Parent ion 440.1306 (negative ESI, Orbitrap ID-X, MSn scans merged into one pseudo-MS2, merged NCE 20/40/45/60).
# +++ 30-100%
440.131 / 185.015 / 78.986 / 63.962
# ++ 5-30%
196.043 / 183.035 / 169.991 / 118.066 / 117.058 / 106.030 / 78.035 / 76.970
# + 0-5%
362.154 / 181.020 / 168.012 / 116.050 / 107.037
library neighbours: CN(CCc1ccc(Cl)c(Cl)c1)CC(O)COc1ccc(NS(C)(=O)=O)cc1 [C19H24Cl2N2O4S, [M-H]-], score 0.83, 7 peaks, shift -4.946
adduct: [M-H]-
formula: C19H27N3O5S2
fragments: 196.043 C9H10NO2S-, 185.015 C7H7NO3S-, 117.058 C8H7N-, 78.986 CH3O2S-, 63.962 O2S-
groups: tertiary amine; aniline nitrogen; sulfonamide; benzene ring
smiles: CN(CCOc1ccc(NS(C)(=O)=O)cc1)CCc1ccc(NS(C)(=O)=O)cc1
name: Dofetilide
